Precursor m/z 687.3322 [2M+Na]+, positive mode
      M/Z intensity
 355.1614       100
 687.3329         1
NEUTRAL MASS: 332.1712
FORMULA: C16H23F3N2O2
INSTRUMENT: Bruker timsTOF Pro 2
COLLISION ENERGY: stepped 20/40/60 eV
CCS: 241.9
